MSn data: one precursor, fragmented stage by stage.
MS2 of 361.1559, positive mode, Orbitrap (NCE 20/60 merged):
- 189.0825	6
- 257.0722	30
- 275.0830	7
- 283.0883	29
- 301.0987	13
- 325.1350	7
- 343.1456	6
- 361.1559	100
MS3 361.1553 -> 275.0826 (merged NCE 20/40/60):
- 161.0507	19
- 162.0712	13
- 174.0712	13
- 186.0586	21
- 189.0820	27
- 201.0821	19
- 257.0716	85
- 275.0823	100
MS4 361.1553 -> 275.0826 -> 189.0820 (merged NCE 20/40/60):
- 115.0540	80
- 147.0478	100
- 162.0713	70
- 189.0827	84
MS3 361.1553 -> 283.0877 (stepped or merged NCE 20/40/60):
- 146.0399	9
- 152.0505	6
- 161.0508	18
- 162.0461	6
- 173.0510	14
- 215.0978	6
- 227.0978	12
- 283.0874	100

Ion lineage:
C19H22FN2O4+ -(C5H10O)-> C14H12FN2O3+
C19H22FN2O4+ -(C3H10O2)-> C16H12FN2O2+
{"adduct": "[M+H]+", "formula": "C19H21FN2O4", "class": "Organoheterocyclic compounds > Quinolines and derivatives > Quinoline carboxylic acids", "smiles": "CC1CCc2c(N3CCC(O)CC3)c(F)cc3c(=O)c(C(=O)O)cn1c23", "name": "nadifloxacin"}
